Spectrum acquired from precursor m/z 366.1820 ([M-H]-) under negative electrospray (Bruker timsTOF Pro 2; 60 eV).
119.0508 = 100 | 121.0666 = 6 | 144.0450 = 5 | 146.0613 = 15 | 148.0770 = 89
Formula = C21H25N3O3
Fragments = 148.0770 C9H10NO-, 146.0613 C9H8NO-, 144.0450 C9H6NO-, 121.0666 C8H9O-, 119.0508 C8H7O-
Smiles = CN(C)C(=O)CC(NC(=O)N1CCc2ccc(O)cc2C1)c1ccccc1
